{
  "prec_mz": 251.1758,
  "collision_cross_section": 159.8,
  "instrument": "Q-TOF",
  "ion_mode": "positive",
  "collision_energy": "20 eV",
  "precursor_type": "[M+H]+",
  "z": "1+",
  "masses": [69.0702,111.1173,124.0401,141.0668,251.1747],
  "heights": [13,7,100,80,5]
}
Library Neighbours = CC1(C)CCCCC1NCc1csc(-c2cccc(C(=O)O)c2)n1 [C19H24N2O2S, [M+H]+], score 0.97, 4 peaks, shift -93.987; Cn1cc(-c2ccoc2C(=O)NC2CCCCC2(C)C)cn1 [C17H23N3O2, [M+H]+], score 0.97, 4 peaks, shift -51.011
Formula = C14H22N2O2
Precursor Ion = C14H23N2O2+
Groups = amide
Smiles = o1cnc(C(=O)NC2CCCC(C)CC2)c1CC
